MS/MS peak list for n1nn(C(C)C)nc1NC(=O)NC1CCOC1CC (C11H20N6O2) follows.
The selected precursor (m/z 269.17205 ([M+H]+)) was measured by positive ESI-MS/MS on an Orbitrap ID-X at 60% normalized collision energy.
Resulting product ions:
strong (>30%): 55.05400 56.04923 79.05385 81.06950 86.04574 112.02498
medium (5-30%): 41.03844 43.01770 44.04931 53.03836 57.03323 58.03971 69.06952 81.04433 98.09607 129.05157
